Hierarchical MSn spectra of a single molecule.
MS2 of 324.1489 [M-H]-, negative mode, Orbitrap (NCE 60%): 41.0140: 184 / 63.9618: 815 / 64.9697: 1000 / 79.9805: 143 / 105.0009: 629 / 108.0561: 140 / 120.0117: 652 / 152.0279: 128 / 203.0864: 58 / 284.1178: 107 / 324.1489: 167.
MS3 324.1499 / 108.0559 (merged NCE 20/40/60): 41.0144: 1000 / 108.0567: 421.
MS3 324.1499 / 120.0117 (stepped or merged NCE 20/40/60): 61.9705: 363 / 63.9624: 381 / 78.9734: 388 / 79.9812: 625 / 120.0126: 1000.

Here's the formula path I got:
C14H22N5O2S-, minus C9H16N2O2S gives C5H6N3-
C14H22N5O2S-, minus C11H16N4 gives C3H6NO2S-
Assigned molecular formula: C14H23N5O2S. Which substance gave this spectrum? N-[1-({5H,6H,7H-pyrrolo[2,1-c][1,2,4]triazol-3-yl}methyl)piperidin-3-yl]cyclopropanesulfonamide. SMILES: O=S(=O)(NC1CCCN(Cc2nnc3n2CCC3)C1)C1CC1.
